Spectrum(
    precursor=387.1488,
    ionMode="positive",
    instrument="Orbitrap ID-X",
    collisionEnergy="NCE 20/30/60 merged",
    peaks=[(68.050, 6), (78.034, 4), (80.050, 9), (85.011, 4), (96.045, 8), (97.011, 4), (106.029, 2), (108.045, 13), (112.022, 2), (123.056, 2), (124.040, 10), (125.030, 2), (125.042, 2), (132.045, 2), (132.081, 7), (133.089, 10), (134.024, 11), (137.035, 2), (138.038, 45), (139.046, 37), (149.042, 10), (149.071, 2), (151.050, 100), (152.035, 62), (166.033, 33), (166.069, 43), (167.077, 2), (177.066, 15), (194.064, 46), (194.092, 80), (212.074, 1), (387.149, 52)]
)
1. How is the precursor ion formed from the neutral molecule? [M+H]+
2. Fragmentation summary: 194.092 C9H12N3O2+; 194.064 C10H12NOS+; 151.050 C7H7N2O2+
3. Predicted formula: C19H22N4O3S
4. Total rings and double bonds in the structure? 11
5. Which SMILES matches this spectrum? Cc1nc(C2CCC2)sc1CC(=O)N1CC2CC1C2c1ocnc1C(N)=O
